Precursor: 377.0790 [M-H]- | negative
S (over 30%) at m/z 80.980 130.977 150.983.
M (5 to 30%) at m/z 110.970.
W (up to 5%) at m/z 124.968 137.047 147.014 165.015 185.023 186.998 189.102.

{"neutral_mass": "378.0861", "formula": "C15H17F3N2O4S", "fragments": "150.983 C5H2F3S-, 130.977 C5HF2S-, 110.970 C5FS-, 80.980 C4HS-", "smiles": "CC(C)C(C(=O)O)N1CCC(NC(=O)c2cscc2C(F)(F)F)C1=O", "name": "3-methyl-2-{2-oxo-3-[4-(trifluoromethyl)thiophene-3-amido]pyrrolidin-1-yl}butanoic acid", "instrument": "Bruker timsTOF Pro 2", "collision_energy": "60 eV", "ccs": "192.3"}
